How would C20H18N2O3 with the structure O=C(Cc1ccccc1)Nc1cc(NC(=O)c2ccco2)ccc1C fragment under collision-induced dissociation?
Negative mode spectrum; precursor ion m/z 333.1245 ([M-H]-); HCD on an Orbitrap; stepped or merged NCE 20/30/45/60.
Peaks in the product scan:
intense [> 30 %]: 241.061 333.124. moderate [5–30 %]: 67.018 91.055 117.034 147.056 215.082 265.097. faint [≤ 5 %]: 41.003 41.998 49.008 173.035.
